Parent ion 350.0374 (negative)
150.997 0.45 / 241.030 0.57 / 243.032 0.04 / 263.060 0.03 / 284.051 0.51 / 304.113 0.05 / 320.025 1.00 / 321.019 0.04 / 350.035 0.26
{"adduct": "[M-H]-", "candidate_formulas": "C12H8F2N7O2P (+0.5 ppm), C15H14ClN3O3S (+0.7 ppm), C11H15ClF4NO3P (+9.3 ppm); 123 CHNOPSFCl formulas within 10 ppm", "formula": "C15H14ClN3O3S", "smiles": "CC(=O)Nc1ccc(Cl)c(C(=O)Nc2nc3c(s2)COCC3)c1", "instrument": "Bruker timsTOF Pro 2", "collision_energy": "stepped 20/40/60 eV", "ccs": "203.3"}
